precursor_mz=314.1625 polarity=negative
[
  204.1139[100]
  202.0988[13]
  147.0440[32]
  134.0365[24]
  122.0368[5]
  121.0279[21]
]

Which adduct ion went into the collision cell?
[M-H]-
Formulas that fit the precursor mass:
C16H21N5O2 (+0.8 ppm), C16H29NOS2 (+2.3 ppm), C10H27Cl2N7 (-2.3 ppm), C9H26N5O5P (+8.3 ppm); 24 CHNOPSFCl formulas within 10 ppm
Which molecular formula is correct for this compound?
C16H21N5O2
What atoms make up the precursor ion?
C16H20N5O2-
Which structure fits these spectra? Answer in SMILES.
c1(=O)ccc(C(=O)Nc2cc(C3CCCCCC3)[nH]n2)nn1C
Molecule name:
N-(5-cycloheptyl-1H-pyrazol-3-yl)-1-methyl-6-oxo-1,6-dihydropyridazine-3-carboxamide
MS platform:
Bruker timsTOF Pro 2
Energy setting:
60 eV
CCS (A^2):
187.8
